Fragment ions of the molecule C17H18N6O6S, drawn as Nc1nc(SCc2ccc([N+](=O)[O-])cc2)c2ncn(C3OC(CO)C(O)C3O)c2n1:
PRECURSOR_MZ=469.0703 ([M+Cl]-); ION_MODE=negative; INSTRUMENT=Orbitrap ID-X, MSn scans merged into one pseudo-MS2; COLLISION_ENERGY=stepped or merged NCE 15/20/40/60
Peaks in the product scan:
- 66.0096/58
- 132.0314/999 "C5H2N5-"
- 165.0112/693
- 238.0729/27
- 242.0676/27
- 267.0628/23
- 268.0707/124
- 301.0499/902
- 377.0211/59
- 469.0680/642
